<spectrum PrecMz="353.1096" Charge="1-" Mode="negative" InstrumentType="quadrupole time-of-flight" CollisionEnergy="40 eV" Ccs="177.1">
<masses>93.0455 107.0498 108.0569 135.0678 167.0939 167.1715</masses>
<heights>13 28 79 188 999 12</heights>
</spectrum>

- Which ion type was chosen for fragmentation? [M-H]-
- Elemental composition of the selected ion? C15H18FN4O3S-
- Major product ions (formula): 167.0939 C7H11N4O-; 135.0678 C6H7N4-; 108.0569 C5H6N3-
- Interpret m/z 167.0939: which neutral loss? C8H7FO2S
- Proposed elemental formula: C15H19FN4O3S
- Double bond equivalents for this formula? 8
- Contained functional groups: methoxy, sulfonamide, benzene ring, pyrrolidine, aryl fluoride
- Translate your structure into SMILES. COC1CN(S(=O)(=O)Cc2ccc(C)cc2F)CC1c1c[nH]nn1
